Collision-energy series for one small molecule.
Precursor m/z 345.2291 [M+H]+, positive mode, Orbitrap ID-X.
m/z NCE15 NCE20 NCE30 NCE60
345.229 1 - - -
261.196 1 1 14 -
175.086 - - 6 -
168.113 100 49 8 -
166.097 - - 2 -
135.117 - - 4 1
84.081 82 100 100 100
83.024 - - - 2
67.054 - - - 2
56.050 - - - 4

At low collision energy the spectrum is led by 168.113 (C8H14N3O+); at high energy, 84.081 (C5H10N+) takes over.
Neutral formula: C19H28N4O2
Structure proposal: Cc1noc(C2CCCCN2C(=O)NC2CC3CC2C2CCCC32)n1
